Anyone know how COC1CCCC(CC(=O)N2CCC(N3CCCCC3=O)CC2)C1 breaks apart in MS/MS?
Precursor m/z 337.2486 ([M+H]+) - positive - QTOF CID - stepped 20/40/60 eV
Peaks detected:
high (above 30% of base peak): 95.0861 183.1500 305.2232 337.2492
mid (5-30%): 79.0552 81.0708 84.0817 100.0763 123.0810 138.0920 155.1073 166.1235 209.1292
low (below 5%): 67.0553 93.0704 110.0972
